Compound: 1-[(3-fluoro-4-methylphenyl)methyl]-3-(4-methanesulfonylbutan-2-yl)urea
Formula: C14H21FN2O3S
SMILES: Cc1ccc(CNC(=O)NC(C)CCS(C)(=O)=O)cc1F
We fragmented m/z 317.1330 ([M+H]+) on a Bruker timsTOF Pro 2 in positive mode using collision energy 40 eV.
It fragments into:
> 30 %: [81.0005 [CH5O2S+]	123.0609 [C8H8F+]]
5–30 %: [135.0479 [C5H11O2S+]	152.0742 [C5H14NO2S+]]
≤ 5 %: [62.9901 [CH3OS+]	82.9962	103.0543 [C8H7+]]
Ion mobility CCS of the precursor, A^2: 170.3
